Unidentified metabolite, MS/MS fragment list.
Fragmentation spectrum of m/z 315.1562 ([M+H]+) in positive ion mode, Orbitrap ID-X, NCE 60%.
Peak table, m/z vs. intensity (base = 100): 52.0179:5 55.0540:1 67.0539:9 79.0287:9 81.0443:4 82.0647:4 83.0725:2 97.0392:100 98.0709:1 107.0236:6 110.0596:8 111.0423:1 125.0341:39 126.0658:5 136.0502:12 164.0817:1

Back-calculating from [M+H]+, 315.1562 - 1.0073 yields a neutral mass of 314.1489 Da.
Of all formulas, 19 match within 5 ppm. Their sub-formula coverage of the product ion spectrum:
C15H18N6O2 -0.6 ppm, 100%
C15H26N2OS2 +0.9 ppm, 71%
C14H22N2O6 +3.6 ppm, 90%
C12H19FN6O3 -4.3 ppm, 100%
Equal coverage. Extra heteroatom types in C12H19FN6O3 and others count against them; C15H18N6O2 stands (-0.6 ppm, RDBE 10).
Explaining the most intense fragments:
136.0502 C6H6N3O+, loss of C9H13N3O
126.0658 C5H8N3O+, loss of C10H11N3O
110.0596 C6H8NO+, loss of C9H11N5O
107.0236 C5H3N2O+, loss of C10H16N4O
97.0392 C4H5N2O+, loss of C11H14N4O
81.0443 C4H5N2+, loss of C11H14N4O2
79.0287 C4H3N2+, loss of C11H16N4O2
67.0539 C5H7+, loss of C10H12N6O2
52.0179 C3H2N+, loss of C12H17N5O2
Give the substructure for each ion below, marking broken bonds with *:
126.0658 *Nc1nccnc1OC
110.0596 *C(=O)N1CCC(*)CC1
107.0236 *C(=O)c1cnccn1
97.0392 *Oc1nccnc1*
Matched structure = 3-METHOXY-N-[1-(PYRAZINE-2-CARBONYL)PIPERIDIN-4-YL]PYRAZIN-2-AMINE, C15H18N6O2, COc1nccnc1NC1CCN(C(=O)c2cnccn2)CC1
